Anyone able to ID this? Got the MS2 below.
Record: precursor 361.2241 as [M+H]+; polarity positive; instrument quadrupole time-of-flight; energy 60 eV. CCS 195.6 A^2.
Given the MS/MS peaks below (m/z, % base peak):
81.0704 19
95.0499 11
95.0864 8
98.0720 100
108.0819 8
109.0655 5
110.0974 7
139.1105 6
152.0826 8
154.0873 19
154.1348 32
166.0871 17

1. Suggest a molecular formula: C19H28N4O3
2. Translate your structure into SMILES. Cn1nc(C(C)(C)C)cc1NC(=O)CCN1C(=O)C2CCCCC2C1=O
